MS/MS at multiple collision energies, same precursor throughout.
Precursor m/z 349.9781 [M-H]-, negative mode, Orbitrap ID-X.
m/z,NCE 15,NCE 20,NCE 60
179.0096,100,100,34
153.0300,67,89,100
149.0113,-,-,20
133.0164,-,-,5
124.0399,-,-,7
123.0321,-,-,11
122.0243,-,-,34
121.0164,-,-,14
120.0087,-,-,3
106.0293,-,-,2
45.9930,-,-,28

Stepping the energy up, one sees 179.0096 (C7H3N2O4-) lose its lead to 153.0300 (C6H5N2O3-).
- Anyone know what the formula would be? C13H10BrN3O4
- Assigned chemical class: Phenols / Nitrophenols
- Structure, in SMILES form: O=C(Nc1ccc([N+](=O)[O-])cc1O)Nc1ccccc1Br
